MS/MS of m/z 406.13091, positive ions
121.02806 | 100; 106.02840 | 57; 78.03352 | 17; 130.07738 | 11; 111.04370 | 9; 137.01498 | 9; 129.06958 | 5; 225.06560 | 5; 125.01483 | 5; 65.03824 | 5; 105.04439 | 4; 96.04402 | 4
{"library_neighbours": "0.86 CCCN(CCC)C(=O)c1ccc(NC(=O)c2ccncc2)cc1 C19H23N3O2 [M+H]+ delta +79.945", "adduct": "[M+H]+", "candidate_formulas": "C23H20ClN3O2 (-1.9 ppm), C13H23N7O4S2 (-4.1 ppm), C15H26F3NO4S2 (-4.7 ppm); 78 CHNOPSFCl formulas within 5 ppm", "formula": "C23H20ClN3O2", "groups": "amide; benzene ring; pyridine; aryl chloride", "smiles": "O=C(NCC1(c2ccc(Cl)cc2)CC1)c1ccc(NC(=O)c2ccncc2)cc1", "instrument": "Orbitrap ID-X", "collision_energy": "NCE 60%"}
